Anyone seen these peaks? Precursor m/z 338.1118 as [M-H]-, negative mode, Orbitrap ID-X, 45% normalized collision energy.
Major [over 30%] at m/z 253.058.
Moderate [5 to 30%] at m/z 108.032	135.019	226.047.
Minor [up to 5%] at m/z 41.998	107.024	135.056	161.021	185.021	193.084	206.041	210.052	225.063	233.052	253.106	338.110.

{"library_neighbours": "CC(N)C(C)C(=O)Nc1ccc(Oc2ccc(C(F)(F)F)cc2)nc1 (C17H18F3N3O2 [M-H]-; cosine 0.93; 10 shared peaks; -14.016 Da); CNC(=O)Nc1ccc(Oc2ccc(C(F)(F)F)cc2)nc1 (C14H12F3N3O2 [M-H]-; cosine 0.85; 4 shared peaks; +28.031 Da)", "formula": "C16H16F3N3O2", "rdbe": "9", "smiles": "c1(C(F)(F)F)ccc(Oc2ccc(NC(=O)CC(C)N)cn2)cc1"}
